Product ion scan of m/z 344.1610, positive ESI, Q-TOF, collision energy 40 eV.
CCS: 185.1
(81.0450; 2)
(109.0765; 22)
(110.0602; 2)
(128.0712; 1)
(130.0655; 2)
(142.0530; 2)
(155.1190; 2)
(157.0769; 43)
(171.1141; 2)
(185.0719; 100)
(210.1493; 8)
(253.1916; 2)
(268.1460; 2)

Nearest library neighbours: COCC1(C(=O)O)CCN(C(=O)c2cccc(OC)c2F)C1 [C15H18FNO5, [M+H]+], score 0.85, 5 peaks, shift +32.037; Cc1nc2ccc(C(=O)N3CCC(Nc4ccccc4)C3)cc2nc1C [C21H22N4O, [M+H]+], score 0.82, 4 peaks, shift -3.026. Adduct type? [M+H]+. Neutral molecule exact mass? 343.1532. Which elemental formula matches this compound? C18H21N3O4. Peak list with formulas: 185.0719 C11H9N2O+, 157.0769 C10H9N2+. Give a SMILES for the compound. COCC1(C(=O)O)CCN(C(=O)c2ccc3nc(C)c(C)nc3c2)C1.
